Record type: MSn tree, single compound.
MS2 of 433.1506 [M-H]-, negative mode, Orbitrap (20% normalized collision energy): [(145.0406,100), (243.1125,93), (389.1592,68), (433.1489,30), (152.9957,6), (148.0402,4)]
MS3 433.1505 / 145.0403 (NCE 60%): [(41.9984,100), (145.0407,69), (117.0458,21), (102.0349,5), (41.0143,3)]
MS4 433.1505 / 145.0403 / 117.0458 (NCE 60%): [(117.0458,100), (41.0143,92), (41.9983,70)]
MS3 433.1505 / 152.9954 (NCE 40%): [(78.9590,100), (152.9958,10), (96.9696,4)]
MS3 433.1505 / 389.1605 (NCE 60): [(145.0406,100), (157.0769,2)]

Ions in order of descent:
C23H21N4O5-, minus C15H16N2O4 gives C8H5N2O-, minus CO gives C7H5N2-
C23H21N4O5-, minus CO2 gives C22H21N4O3-
Q: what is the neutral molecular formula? C23H22N4O5
Give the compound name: Tryptoquivaline Q
Structural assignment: CC1(C)NC2N(C1=O)c1ccccc1C2(O)CC(C(=O)O)n1cnc2ccccc2c1=O
